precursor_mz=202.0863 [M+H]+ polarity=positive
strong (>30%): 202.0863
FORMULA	C12H11NO2
INSTRUMENT	Orbitrap ID-X
COLLISION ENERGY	15% (normalized)
